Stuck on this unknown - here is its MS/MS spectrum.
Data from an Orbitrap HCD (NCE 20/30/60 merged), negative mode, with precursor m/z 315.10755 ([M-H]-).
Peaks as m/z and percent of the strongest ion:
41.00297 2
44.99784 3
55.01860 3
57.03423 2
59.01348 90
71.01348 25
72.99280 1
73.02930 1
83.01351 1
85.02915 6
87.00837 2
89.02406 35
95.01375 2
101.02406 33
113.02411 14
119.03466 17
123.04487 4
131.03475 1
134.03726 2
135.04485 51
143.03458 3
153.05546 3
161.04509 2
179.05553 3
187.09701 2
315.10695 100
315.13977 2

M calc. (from [M-H]-): 315.10755 + 1.0073 = 316.1148 Da
Only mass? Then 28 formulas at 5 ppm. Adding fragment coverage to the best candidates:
C15H21FO4S +1.2 ppm, 98%
C14H20O8 -3.1 ppm, 100%
C9H17N8O3P -4.1 ppm, 93%
C12H19F3O6 +4.6 ppm, 80%
C18H20O3S +4.8 ppm, 91%
Rather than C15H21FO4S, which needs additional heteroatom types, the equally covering C14H20O8 is selected (-3.1 ppm, RDBE 5).
Main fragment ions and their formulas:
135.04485 C8H7O2-, loss of a hexose (C6H12O6)
119.03466 C4H7O4-, loss of C10H12O4
113.02411 C5H5O3-, loss of C9H14O5; hexuronic-acid or hexose ring fragment
101.02406 C4H5O3-, loss of C10H14O5
89.02406 C3H5O3-, loss of C11H14O5
71.01348 C3H3O2-, loss of C11H16O6
59.01348 C2H3O2-, loss of C12H16O6; acetate or sugar cross-ring ion
Cleaved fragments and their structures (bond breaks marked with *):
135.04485 *CCc1ccc(O)c(O)c1
119.03466 *OC(CO)C(O)C(*)O
101.02406 *C(O)C(O)C(*)CO
71.01348 *C(O)C(*)CO
Here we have dopaol beta-D-glucoside, C14H20O8, whose SMILES is Oc1cc(CCOC2OC(CO)C(O)C(O)C2O)ccc1O.
Organisms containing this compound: Sargentodoxa cuneata, Marchantia polymorpha, among others
